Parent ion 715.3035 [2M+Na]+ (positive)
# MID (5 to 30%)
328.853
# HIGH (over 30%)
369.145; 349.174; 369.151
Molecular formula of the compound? C18H23ClN4O
Which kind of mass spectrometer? Bruker timsTOF Pro 2
Which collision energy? 60 eV
Collision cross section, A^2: 269.4
